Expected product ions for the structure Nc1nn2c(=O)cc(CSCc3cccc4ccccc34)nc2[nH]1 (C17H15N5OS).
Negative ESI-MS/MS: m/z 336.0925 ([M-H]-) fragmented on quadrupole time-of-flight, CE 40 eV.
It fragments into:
82.0036 40
109.0401 67
122.0349 38
122.0463 40 C4H4N5-
124.0510 50
137.0468 43 C5H5N4O-
149.0340 22 C5H3N5O-
164.0579 999 C6H6N5O-
179.0036 77 C6H3N4OS-
194.0134 56 C6H4N5OS-
195.0214 87
CCS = 192.4
